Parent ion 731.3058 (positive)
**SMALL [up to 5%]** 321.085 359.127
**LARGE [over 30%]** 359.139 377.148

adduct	[2M+Na]+
formula	C20H22N2O4
fragments	377.148 C20H22N2NaO4+, 321.085 C16H14N2NaO4+
smiles	CC(C)(C)c1ccc(O)c(NC(=O)c2cccc(N3CCOC3=O)c2)c1
name	N-(5-tert-butyl-2-hydroxyphenyl)-3-(2-oxo-1,3-oxazolidin-3-yl)benzamide
instrument	Bruker timsTOF Pro 2
collision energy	60 eV
ccs	267.4
